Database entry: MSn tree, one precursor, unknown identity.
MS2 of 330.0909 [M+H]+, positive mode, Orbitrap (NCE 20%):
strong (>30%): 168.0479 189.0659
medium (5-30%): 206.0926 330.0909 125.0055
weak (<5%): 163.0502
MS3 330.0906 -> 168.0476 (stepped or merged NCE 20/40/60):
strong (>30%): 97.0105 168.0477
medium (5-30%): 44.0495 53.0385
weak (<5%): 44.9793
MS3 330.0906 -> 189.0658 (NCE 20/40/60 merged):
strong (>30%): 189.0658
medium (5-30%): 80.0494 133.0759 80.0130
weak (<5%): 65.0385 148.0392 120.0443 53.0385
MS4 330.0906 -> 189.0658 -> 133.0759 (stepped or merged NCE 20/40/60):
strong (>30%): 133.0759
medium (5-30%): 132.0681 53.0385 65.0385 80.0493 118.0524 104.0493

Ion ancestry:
C16H16N3O3S+ -(C8H6N2O2)-> C8H10NOS+
C16H16N3O3S+ -(C6H7NOS)-> C10H9N2O2+ -(C2O2)-> C8H9N2+
{"formula": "C16H15N3O3S", "smiles": "O=C(Cc1cccs1)NCCn1nc(-c2ccco2)ccc1=O"}
